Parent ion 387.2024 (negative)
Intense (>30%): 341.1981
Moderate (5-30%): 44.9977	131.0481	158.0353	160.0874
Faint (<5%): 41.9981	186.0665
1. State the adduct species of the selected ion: [M+HCOO]-
2. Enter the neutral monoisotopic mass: 342.2056
3. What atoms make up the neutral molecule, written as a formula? C19H26N4O2
4. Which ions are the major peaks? 341.1981 C19H25N4O2-; 160.0874 C9H10N3-; 158.0353 C8H4N3O-; 131.0481 C7H5N3-
5. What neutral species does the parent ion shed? CH2O2 (formic acid from the adduct) to 341.1981
6. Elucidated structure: CCn1ncc2ccc(NC(=O)N3CCCC3C3CCOCC3)cc21
7. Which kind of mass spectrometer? Orbitrap ID-X, MSn scans merged into one pseudo-MS2
8. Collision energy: merged NCE 15/20/40/60
